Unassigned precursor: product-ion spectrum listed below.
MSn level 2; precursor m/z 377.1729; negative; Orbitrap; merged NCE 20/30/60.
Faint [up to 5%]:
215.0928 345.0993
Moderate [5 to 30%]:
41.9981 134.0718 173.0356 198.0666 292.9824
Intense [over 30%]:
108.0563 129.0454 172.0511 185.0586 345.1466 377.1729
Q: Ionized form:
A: [M-H]-
Q: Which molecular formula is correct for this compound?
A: C20H22N6O2
Q: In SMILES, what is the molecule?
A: COC1CC(CNC(=O)c2cnc3cnccc3c2)N(c2cc(C)ncn2)C1
Q: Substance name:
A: N-{[(2S,4S)-4-methoxy-1-(6-methylpyrimidin-4-yl)pyrrolidin-2-yl]methyl}-1,7-naphthyridine-3-carboxamide
